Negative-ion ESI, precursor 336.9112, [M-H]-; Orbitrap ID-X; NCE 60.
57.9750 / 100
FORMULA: C12H7BrN2OS2
RDBE: 10
SMILES: O=c1[nH]c(=S)[nH]c2scc(-c3ccc(Br)cc3)c12
NAME: 5-(4-bromophenyl)-2-thioxo-2,3-dihydrothieno[2,3-d]pyrimidin-4(1H)-one
